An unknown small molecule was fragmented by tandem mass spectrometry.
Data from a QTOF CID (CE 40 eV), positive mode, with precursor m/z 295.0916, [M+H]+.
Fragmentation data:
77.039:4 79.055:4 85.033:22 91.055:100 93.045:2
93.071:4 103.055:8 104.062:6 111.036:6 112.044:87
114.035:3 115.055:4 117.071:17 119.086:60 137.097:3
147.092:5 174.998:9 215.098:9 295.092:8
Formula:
C14H15FN2O2S
Connectivity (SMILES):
c1ccc(S(=O)(=O)Nc2ccncc2F)cc1C(C)C
